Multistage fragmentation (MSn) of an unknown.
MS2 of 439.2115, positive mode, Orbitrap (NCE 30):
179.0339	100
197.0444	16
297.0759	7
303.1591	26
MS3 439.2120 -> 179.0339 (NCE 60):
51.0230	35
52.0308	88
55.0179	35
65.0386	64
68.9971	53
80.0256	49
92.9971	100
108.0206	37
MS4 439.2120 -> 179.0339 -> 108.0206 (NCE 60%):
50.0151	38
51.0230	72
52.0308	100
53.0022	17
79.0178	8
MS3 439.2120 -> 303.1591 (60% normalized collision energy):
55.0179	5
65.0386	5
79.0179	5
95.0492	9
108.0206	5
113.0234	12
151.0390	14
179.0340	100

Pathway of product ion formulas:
C26H31O6+ -(C17H24O2)-> C9H7O4+ -(C3H3O2)-> C6H4O2+
C26H31O6+ -(C8H8O2)-> C18H23O4+
adduct	[M+H]+
formula	C26H30O6
np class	Shikimates and Phenylpropanoids > Flavonoids > Flavanones
smiles	C=C(C)C(CC=C(C)C)Cc1c(O)cc(OC)c2c1OC(c1ccc(O)cc1O)CC2=O
name	Kurarinone
